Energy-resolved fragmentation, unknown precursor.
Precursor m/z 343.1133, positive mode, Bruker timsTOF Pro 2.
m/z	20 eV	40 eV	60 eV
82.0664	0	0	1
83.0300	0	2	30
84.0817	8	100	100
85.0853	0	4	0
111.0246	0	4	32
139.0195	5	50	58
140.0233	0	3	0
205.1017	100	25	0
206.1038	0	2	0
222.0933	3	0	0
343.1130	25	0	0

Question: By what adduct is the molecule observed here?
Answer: [M+H]+
Question: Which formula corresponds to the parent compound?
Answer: C15H19FN2O4S
Question: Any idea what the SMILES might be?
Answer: O=C(c1cc(F)ccc1O)N1CCCC(N2CCCS2(=O)=O)C1
